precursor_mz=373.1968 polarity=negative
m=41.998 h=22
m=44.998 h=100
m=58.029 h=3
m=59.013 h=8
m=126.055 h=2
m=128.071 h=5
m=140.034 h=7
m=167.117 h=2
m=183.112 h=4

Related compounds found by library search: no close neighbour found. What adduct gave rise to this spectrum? [M+HCOO]-. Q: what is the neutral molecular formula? C16H28N2O5. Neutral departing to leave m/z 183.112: C8H14O5. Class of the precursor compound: Organic acids and derivatives > Carboxylic acids and derivatives > Amino acids, peptides, and analogues. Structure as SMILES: CCCC(NC(=O)OC(C)(C)C)C(OC(C)=O)C(=O)NC1CC1. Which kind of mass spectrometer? Orbitrap ID-X. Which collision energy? NCE 60%.
